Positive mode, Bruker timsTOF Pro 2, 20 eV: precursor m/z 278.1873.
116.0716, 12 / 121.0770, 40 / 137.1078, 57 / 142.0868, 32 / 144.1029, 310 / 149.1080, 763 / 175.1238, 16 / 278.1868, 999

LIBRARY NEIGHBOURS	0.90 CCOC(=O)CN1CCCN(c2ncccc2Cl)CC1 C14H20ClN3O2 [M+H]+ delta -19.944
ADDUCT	[M+H]+
FORMULA	C15H23N3O2
RDBE	6
SMILES	CCOC(=O)CN1CCCN(c2cc(C)ccn2)CC1
